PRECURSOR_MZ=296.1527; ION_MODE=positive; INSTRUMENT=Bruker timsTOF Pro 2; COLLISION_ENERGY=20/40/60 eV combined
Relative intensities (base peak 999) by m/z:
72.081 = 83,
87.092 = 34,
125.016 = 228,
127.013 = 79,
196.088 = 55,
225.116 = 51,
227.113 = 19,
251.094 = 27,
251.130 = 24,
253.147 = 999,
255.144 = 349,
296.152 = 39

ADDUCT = [M+H]+
NEUTRAL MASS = 295.1451
PRECURSOR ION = C15H23ClN3O+
FRAGMENTS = 253.147 C14H22ClN2+, 225.116 C12H18ClN2+, 196.088 C11H15ClN+, 125.016 C7H6Cl+, 87.092 C4H11N2+, 72.081 C4H10N+
NEUTRAL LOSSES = CHNO (isocyanic acid) to 253.147
DIAGNOSTIC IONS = 125.016 = chlorobenzyl
FORMULA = C15H22ClN3O
RDBE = 6
GROUPS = tertiary amine; urea; benzene ring; aryl chloride
NAME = 4-[3-(4-chlorophenyl)propyl]-1,4-diazepane-1-carboxamide
SMILES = NC(=O)N1CCCN(CCCc2ccc(Cl)cc2)CC1
